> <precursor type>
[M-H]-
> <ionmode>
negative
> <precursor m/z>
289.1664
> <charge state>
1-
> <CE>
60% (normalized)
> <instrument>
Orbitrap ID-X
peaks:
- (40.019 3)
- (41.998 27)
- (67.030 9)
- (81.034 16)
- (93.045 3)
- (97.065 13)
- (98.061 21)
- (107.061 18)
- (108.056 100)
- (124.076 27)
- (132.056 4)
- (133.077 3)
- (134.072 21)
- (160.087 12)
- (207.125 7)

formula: C15H22N4O2
diagnostic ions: 41.998 = cyanate
smiles: Cc1nccc(NC2COCCC2NC(=O)C2CC2C)n1
